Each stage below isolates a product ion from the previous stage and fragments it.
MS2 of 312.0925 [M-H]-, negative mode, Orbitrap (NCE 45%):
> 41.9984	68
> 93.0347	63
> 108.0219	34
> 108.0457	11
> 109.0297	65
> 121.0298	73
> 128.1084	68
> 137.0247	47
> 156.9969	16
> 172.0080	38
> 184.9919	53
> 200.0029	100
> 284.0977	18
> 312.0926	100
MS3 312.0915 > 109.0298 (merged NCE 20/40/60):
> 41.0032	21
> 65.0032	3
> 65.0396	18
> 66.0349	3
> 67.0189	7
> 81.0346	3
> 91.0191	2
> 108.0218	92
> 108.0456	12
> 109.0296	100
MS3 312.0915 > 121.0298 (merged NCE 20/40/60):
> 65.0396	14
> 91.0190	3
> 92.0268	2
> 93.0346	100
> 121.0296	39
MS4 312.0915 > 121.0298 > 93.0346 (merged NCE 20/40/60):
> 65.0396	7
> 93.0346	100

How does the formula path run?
C14H18NO5S- -(C8H13NO3S)-> C6H5O2-
C14H18NO5S- -(C7H13NO3S)-> C7H5O2- -(CO)-> C6H5O-
FORMULA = C14H19NO5S
SMILES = c12cc(S(=O)(=O)NC(=O)CC(C)C(C)C)ccc1OCO2
